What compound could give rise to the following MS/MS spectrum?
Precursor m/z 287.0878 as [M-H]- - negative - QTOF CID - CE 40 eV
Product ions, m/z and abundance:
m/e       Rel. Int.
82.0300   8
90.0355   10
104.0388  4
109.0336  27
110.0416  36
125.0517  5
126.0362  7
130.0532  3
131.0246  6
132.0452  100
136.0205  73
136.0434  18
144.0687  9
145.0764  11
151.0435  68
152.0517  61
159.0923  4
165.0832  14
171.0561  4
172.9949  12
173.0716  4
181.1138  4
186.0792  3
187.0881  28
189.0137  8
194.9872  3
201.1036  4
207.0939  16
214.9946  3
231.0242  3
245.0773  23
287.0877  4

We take [M-H]-, so the intact neutral weighs 287.0878 + 1.0073 = 288.0951 Da.
43 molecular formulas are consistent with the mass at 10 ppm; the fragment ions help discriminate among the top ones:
C10H11F3N6O +1.5 ppm, 95%
C12H17FN2O3S +2.4 ppm, 95%
C7H12F4N6O2 -2.5 ppm, 79%
C13H10F2N6 +5.5 ppm, 92%
C15H16N2O2S +6.3 ppm, 98%
C12H17FN2O3S or C15H16N2O2S? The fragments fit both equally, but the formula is C12H17FN2O3S (+2.4 ppm, RDBE 5).
Explaining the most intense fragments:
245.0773 C10H14FN2O2S-, loss of ketene (C2H2O)
189.0137 C6H6FN2O2S-, loss of C6H10O
172.9949 C6H4FNO2S-, loss of C6H12NO
152.0517 C8H7FNO-, loss of C4H9NO2S
136.0434 C4H10NO2S-, loss of C8H6FNO
136.0205 C7H3FNO-, loss of C5H13NO2S
132.0452 C8H6NO-, loss of C4H10FNO2S
110.0416 C6H5FN-, loss of C6H11NO3S
90.0355 C6H4N-, loss of C6H12FNO3S
Fragments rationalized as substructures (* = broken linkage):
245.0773 *Nc1ccc(F)c(S(=O)(=O)NC(C)(C)C)c1
189.0137 *Nc1ccc(F)c(S(=O)(=O)N*)c1
152.0517 *c1cc(NC(C)=O)ccc1F
136.0434 *S(=O)(=O)NC(C)(C)C
Solution: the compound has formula C12H17FN2O3S and SMILES CC(=O)Nc1ccc(F)c(S(=O)(=O)NC(C)(C)C)c1.
